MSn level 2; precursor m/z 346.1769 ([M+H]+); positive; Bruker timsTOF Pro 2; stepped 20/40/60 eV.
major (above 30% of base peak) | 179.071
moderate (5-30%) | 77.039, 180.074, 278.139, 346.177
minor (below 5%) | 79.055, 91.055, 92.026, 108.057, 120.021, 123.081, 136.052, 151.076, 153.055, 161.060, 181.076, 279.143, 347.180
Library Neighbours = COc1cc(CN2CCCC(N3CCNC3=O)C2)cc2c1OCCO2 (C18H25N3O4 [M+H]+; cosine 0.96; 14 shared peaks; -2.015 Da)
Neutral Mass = 345.1689
Formula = C18H23N3O4
Diagnostic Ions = 91.055 = benzyl/tropylium, 77.039 = phenyl
Smiles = c12c(OC)cc(CN3CC(OC)CC3c3ncc[nH]3)cc1OCCO2
